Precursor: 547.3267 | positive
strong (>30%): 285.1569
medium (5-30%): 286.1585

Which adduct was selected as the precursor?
[2M+Na]+
Formula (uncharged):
C15H22N2O2
Molecular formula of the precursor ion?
C30H44N4NaO4+
MS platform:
Bruker timsTOF Pro 2
CE:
20/40/60 eV combined
Collision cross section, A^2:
239.0
